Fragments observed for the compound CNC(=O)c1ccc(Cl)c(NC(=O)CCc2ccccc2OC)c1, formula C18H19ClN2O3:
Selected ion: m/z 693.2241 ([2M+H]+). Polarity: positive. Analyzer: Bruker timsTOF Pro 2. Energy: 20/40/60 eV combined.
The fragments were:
• 91.0546[3]
• 121.0653[48]
• 128.0266[6]
• 135.0809[12]
• 154.0061[2]
• 163.0758[9]
• 185.0480[100]
• 347.1159[93]
CCS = 243.2
